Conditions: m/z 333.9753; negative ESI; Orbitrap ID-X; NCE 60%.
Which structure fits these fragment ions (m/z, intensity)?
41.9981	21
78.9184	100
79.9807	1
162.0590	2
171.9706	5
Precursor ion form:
[M-H]-
Predicted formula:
C11H14BrNO4S
Which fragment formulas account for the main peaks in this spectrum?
171.9706 C5H2NO4S-, 78.9184 Br-, 41.9981 CNO-
What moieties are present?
amide, sulfonamide, furan, aryl bromide
SMILES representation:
O=C(NS(=O)(=O)C1CCCCC1)c1coc(Br)c1
